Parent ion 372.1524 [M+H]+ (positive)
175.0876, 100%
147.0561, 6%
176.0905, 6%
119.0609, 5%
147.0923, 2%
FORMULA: C20H19F2N3O2
FRAGMENTS: 119.0609 C7H7N2+
SMILES: CCn1c(=O)n(CC(=O)N2CCc3c(F)ccc(F)c3C2)c2ccccc21
INSTRUMENT: Bruker timsTOF Pro 2
COLLISION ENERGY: 40 eV
CCS: 185.4
